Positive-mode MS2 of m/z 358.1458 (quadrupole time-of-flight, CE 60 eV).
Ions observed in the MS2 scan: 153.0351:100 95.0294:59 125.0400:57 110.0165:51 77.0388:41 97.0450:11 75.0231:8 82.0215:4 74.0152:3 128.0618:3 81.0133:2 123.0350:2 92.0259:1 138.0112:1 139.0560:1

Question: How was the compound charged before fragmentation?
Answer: [M+H]+
Question: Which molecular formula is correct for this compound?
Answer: C20H20FNO4
Question: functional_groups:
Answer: carboxylic acid, amide, methoxy, benzene ring, piperidine, aryl fluoride
Question: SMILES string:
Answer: COc1cccc(C(=O)N2CCC(C(=O)O)(c3ccccc3)CC2)c1F
